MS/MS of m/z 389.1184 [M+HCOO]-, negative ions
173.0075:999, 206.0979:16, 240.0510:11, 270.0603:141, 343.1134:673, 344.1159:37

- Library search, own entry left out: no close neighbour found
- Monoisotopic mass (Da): 344.1206
- Neutral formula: C15H21FN2O4S
- Key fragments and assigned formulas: 343.1134 C15H20FN2O4S-; 270.0603 C12H13FNO3S-; 173.0075 C7H6FO2S-
- Double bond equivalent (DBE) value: 6
- Which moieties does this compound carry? amide; alcohol; sulfonamide; benzene ring; piperidine; aryl fluoride
- What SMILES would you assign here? CNC(=O)CC1(O)CCCN(S(=O)(=O)c2cccc(F)c2C)C1
- MS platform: Bruker timsTOF Pro 2
- CE: 20 eV
- Collision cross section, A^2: 180.6
